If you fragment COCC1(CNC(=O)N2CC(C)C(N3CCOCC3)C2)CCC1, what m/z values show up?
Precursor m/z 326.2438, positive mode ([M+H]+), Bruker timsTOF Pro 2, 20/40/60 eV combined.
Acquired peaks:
79.0544 3.1,
81.0701 6.1,
84.0808 16.7,
86.0596 2.6,
88.0757 3.1,
98.0604 4.7,
100.0759 43.6,
112.0759 4.9,
129.1026 9.7,
142.1233 4.4,
154.1231 7.2,
155.0822 27.0,
171.1502 27.5,
197.1292 29.7,
294.2177 7.2,
326.2445 100.0
